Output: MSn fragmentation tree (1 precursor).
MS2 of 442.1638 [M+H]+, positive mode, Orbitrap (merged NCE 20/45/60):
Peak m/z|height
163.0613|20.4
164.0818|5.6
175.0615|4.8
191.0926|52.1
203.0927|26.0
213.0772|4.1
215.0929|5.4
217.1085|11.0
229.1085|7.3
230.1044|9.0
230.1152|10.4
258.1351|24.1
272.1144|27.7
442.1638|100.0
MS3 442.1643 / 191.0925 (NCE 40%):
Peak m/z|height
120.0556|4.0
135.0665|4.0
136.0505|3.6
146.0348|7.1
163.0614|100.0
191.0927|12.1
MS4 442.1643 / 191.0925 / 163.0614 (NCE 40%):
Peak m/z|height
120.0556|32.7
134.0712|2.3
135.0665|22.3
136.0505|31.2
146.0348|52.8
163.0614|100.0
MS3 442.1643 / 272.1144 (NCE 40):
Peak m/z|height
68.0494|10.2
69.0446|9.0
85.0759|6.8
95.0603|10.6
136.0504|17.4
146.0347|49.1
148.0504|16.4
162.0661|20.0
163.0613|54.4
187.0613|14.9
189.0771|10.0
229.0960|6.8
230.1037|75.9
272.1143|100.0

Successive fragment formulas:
C22H25ClN5O3+, minus C13H14ClNO2 gives C9H11N4O+, minus C2H4 gives C7H7N4O+
C22H25ClN5O3+, minus C9H11ClO gives C13H14N5O2+
{"formula": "C22H24ClN5O3", "smiles": "CCn1c(=O)c(N2CCN(C(=O)COc3ccc(Cl)cc3C)CC2)nc2ccncc21", "name": "2-{4-[2-(4-CHLORO-2-METHYLPHENOXY)ACETYL]PIPERAZIN-1-YL}-4-ETHYL-3H,4H-PYRIDO[3,4-B]PYRAZIN-3-ONE"}
